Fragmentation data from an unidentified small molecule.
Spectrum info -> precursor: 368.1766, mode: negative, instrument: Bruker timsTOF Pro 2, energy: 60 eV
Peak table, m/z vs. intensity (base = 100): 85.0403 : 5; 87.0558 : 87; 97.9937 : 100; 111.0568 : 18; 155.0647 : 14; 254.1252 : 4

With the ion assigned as [M-H]-, the free molecule has mass 368.1766 + 1.0073 = 369.1839.
formula_candidates=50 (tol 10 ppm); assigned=C16H27N5O3S; error=+1.1 ppm; rdbe=6
Consistent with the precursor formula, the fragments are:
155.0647 C7H11N2S-, loss of C9H15N3O3
111.0568 C5H7N2O-, loss of C11H19N3O2S
87.0558 C3H7N2O-, loss of C13H19N3O2S
85.0403 C3H5N2O-, loss of C13H21N3O2S
Substructure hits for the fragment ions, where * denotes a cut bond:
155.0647 *Nc1ncc(C(C)(C)C)s1
111.0568 *C(*)CN(C)CC(N)=O
87.0558 *N(C)CC(N)=O
85.0403 *N(C)CC(N)=O
On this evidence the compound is N-(5-tert-butyl-1,3-thiazol-2-yl)-2-{[(carbamoylmethyl)(methyl)amino]methyl}morpholine-4-carboxamide (C16H27N5O3S), SMILES CN(CC(N)=O)CC1CN(C(=O)Nc2ncc(C(C)(C)C)s2)CCO1.
